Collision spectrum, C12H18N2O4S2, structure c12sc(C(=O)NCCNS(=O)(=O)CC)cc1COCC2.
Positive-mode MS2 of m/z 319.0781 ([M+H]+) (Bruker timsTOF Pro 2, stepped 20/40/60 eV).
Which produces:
# mz|Int.|assignment
65.0388|0.02|
109.0110|0.22|C6H5S+
137.0060|0.60|C7H5OS+
139.0021|0.03|
141.0372|0.03|C7H9OS+
167.0168|1.00|C8H7O2S+
169.0137|0.06|
319.0781|0.05|C12H19N2O4S2+
Collision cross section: 172.3
